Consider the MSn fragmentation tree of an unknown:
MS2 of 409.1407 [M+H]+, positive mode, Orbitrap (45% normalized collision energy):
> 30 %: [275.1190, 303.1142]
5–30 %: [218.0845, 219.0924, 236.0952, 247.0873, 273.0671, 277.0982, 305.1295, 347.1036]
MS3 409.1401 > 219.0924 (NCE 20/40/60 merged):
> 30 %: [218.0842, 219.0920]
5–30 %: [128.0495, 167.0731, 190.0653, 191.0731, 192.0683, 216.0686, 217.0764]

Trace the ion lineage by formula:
C22H21N2O6+ -(C7H10O6)-> C15H11N2+
Formula: C22H20N2O6
Smiles: CCC1(O)C(=O)OCc2c1cc1n(c2=O)C(OCCO)c2cc3ccccc3nc2-1
